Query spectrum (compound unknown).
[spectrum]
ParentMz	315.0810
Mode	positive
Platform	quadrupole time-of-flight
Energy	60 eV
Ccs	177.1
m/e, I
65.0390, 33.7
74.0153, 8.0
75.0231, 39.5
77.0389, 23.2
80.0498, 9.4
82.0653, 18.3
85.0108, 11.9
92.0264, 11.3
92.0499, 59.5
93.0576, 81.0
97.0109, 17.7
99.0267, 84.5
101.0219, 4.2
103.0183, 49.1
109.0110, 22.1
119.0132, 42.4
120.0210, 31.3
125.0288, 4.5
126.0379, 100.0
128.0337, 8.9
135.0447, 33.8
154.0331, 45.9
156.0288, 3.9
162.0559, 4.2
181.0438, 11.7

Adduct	[M+H]+
Formula	C16H14N2O3S
Name	methyl 4-({5,6-dimethylthieno[2,3-d]pyrimidin-4-yl}oxy)benzoate
Smiles	O(C)C(=O)c1ccc(Oc2ncnc3sc(C)c(C)c23)cc1
